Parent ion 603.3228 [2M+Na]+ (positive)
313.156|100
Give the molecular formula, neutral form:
C13H26N2O3S
What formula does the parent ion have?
C26H52N4NaO6S2+
MS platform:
Bruker timsTOF Pro 2
CE:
20/40/60 eV combined
CCS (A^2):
243.8
